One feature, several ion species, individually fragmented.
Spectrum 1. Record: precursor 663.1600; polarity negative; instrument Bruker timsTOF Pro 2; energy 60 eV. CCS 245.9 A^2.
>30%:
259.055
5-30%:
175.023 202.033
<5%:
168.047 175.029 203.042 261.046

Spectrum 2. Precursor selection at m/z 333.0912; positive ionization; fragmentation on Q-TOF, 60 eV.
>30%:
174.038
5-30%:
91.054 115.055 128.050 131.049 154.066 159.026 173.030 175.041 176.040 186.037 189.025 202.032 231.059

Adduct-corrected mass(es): 332.0836 from 663.1600 as [2M-H]-; 332.0839 from 333.0912 as [M+H]+.
FORMULA	C16H16N2O4S
FRAGMENTS	from the [2M-H]- precursor, 259.055 C13H11N2O2S-, 202.033 C11H8NOS-
NAME	3-(3-{2-[5-(methylcarbamoyl)-1,3-thiazol-2-yl]ethenyl}phenoxy)propanoic acid
SMILES	CNC(=O)c1cnc(C=Cc2cccc(OCCC(=O)O)c2)s1
